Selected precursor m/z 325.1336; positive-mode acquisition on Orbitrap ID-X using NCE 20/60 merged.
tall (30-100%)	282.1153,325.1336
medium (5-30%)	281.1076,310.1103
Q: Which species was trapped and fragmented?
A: [M+H]+
Q: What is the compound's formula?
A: C22H16N2O
Q: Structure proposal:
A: COc1ccc2[nH]c3c(-c4cccc5ccccc45)nccc3c2c1
